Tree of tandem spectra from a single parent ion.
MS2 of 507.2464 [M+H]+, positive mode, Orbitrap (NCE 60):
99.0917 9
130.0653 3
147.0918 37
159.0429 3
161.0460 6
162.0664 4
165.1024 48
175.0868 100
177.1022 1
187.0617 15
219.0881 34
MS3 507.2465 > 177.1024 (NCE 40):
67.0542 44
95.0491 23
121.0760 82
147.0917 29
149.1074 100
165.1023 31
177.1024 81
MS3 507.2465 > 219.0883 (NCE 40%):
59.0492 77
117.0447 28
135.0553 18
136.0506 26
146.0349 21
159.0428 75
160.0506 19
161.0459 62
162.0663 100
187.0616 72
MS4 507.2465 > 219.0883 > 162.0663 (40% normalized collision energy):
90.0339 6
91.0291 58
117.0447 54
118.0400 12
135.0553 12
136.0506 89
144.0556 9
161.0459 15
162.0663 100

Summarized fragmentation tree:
C25H31N8O4+ -(C15H18N6O3)-> C10H13N2O+
C25H31N8O4+ -(C15H20N4O2)-> C10H11N4O2+ -(C2H3NO)-> C8H8N3O+
FORMULA	C25H30N8O4
SMILES	COCCNc1cc(NC(=O)N2CCCc3cc(CN4CCN(C)CC4=O)c(C=O)nc32)ncc1C#N
NAME	Roblitinib
